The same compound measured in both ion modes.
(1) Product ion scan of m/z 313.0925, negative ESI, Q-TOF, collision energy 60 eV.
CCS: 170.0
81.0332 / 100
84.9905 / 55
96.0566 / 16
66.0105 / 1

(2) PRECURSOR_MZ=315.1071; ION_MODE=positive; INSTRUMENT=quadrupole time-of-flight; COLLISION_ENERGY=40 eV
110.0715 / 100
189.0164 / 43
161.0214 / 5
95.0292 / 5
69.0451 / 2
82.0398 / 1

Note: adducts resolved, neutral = 314.0998 from 313.0925 as [M-H]-; 314.0998 from 315.1071 as [M+H]+.
Composition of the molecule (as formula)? C13H13F3N4O2
Peak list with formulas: from the [M+H]+ precursor, 189.0164 C8H4F3O2+; 161.0214 C7H4F3O+; 110.0715 C5H8N3+
Elucidated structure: Cn1cnnc1CCNC(=O)c1ccc(OC(F)(F)F)cc1
